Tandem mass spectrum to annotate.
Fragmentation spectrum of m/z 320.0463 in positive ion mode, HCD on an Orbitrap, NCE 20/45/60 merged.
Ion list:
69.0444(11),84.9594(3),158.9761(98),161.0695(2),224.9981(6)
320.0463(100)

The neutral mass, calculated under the [M+H]+ assumption, is 320.0463 - 1.0073 = 319.0390 Da.
Accurate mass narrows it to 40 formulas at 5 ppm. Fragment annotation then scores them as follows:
C14H11Cl2N5 -0.4 ppm, 98%
C9H10FN5O5S +1.1 ppm, 98%
C8H8F2N7O3P -1.3 ppm, 98%
C12H7ClFN7O +1.8 ppm, 98%
Result: C14H11Cl2N5 (-0.4 ppm, RDBE 11). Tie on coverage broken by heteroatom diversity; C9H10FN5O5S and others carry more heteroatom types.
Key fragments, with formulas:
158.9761 C7H5Cl2+, loss of C7H7N5
69.0444 C3H5N2+, loss of C11H7Cl2N3
Annotated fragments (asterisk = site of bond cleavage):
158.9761 *Cc1ccc(Cl)cc1Cl
69.0444 *n1ccnc1
Formula C14H11Cl2N5 - structure Clc1ccc(CNc2cc(-n3ccnc3)ncn2)c(Cl)c1.
